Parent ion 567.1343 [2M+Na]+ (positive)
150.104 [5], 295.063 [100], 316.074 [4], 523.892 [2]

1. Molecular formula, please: C12H14ClFN2O2
2. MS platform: Bruker timsTOF Pro 2
3. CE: 40 eV
4. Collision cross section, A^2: 223.0
